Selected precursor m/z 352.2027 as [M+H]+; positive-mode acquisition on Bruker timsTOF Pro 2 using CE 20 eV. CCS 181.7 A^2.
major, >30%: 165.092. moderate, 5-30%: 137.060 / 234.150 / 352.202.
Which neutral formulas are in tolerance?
C21H25N3O2 (+2.1 ppm), C13H30ClN7S (-5.0 ppm), C16H31FNO4P (-5.8 ppm), C18H29N3O2S (-7.5 ppm), C14H30N3O5P (+8.9 ppm); 32 CHNOPSFCl formulas within 10 ppm
Neutral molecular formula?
C21H25N3O2
Precursor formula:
C21H26N3O2+
Which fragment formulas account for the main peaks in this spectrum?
234.150 C14H20NO2+; 165.092 C10H13O2+; 137.060 C8H9O2+
Structure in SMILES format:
CCOc1ccc(CN2CCCC2c2nc3ccccc3[nH]2)cc1OC
Title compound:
2-{1-[(4-ethoxy-3-methoxyphenyl)methyl]pyrrolidin-2-yl}-1H-1,3-benzodiazole
